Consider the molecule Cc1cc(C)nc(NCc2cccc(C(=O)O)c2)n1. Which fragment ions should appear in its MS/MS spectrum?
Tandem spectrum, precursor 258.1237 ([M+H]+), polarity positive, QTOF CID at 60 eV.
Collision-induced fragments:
strong (>30%): 77.0389 [C6H5+] 89.0390 [C7H5+] 107.0494 [C7H7O+] 135.0448 [C8H7O2+]
medium (5-30%): 79.0546 [C6H7+] 91.0546 [C7H7+]
weak (<5%): 117.0337 [C8H5O+] 133.0290 [C8H5O2+]
Ion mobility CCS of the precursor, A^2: 157.8
